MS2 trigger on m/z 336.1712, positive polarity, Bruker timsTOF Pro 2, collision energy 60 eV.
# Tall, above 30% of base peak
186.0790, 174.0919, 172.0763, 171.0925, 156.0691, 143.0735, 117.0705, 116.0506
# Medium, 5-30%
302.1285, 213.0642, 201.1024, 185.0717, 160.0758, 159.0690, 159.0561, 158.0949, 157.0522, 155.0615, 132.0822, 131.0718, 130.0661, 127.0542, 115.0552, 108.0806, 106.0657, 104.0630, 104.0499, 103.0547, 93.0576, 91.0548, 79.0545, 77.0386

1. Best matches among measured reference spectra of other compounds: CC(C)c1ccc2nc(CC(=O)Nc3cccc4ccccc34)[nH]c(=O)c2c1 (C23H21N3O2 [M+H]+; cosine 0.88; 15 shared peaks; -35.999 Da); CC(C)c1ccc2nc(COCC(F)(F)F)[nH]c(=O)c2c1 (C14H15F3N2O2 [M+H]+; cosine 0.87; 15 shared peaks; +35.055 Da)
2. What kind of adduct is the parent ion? [M+H]+
3. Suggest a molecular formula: C20H21N3O2
4. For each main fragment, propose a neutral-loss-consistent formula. 186.0790 C11H10N2O+; 172.0763 C11H10NO+; 171.0925 C11H11N2+; 156.0691 C10H8N2+; 155.0615 C10H7N2+; 130.0661 C9H8N+; 116.0506 C8H6N+; 91.0548 C7H7+
5. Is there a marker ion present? 91.0548 = benzyl/tropylium
6. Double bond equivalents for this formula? 12
7. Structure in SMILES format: Cc1ccc(NC(=O)Cc2nc3ccc(C(C)C)cc3c(=O)[nH]2)cc1
